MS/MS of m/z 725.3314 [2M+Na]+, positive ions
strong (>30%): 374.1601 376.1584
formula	C18H26ClN3O2
fragments	374.1601 C18H26ClN3NaO2+
instrument	Bruker timsTOF Pro 2
collision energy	40 eV
ccs	255.2
